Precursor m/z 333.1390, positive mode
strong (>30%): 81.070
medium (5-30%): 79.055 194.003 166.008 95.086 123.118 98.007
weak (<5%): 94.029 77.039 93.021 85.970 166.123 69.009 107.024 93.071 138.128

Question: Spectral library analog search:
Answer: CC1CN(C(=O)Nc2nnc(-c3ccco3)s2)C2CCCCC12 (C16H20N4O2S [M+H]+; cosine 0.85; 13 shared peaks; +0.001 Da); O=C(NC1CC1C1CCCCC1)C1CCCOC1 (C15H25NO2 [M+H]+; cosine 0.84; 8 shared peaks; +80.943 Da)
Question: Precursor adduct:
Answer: [M+H]+
Question: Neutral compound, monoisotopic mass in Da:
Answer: 332.1307
Question: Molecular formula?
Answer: C16H20N4O2S
Question: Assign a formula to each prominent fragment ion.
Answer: 194.003 C7H4N3O2S+; 166.008 C6H4N3OS+; 123.118 C9H15+; 95.086 C7H11+; 81.070 C6H9+; 79.055 C6H7+; 77.039 C6H5+
Question: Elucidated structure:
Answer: CC1CC2CCCCC2N1C(=O)Nc1nnc(-c2ccco2)s1
Question: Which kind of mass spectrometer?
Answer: Bruker timsTOF Pro 2
Question: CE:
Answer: 60 eV
Question: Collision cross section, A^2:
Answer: 179.9
